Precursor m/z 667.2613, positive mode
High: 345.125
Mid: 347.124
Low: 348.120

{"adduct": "[2M+Na]+", "formula": "C16H22N2O3S", "instrument": "Bruker timsTOF Pro 2", "collision_energy": "20 eV", "ccs": "262.8"}
